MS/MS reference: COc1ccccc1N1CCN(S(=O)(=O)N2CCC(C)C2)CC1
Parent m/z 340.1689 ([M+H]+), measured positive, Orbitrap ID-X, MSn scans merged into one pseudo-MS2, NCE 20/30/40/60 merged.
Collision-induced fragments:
mid (5–30 %):
135.0678 [C8H9NO+], 192.1257 [C11H16N2O+], 72.0807 [C4H10N+], 65.0385 [C5H5+], 255.0800 [C11H15N2O3S+], 120.0444 [C7H6NO+], 164.1071 [C10H14NO+]
high (> 30 %):
191.1179 [C11H15N2O+], 56.0495 [C3H6N+], 150.0913 [C9H12NO+], 134.0600 [C8H8NO+], 340.1691 [C16H26N3O3S+]
